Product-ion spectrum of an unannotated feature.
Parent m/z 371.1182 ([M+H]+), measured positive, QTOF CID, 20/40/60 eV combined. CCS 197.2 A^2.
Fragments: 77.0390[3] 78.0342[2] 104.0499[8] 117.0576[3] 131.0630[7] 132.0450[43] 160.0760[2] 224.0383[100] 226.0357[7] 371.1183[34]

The [M+H]+ assignment implies a neutral mass of 371.1182 - 1.0073 = 370.1109 Da.
Mass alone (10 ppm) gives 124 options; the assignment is C18H18N4O3S, error +2.6 ppm, RDBE 12.
Fragment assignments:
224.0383 C10H10NO3S+, loss of C8H9N3
132.0450 C8H6NO+, loss of C10H13N3O2S
104.0499 C7H6N+, loss of C11H13N3O3S
Suggested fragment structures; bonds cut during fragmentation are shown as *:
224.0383 *C(=O)c1ccc(N2CCCS2(=O)=O)cc1
132.0450 *CNC(=O)c1ccc(*)cc1
The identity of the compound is O=C(NCc1nc2ccccc2[nH]1)c1ccc(N2CCCS2(=O)=O)cc1, formula C18H18N4O3S.
